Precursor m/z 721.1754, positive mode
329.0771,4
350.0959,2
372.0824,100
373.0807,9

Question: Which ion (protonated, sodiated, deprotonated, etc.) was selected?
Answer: [2M+Na]+
Question: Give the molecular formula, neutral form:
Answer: C16H19N3O2S2
Question: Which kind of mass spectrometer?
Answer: Bruker timsTOF Pro 2
Question: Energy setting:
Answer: 20/40/60 eV combined
Question: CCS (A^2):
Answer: 259.3
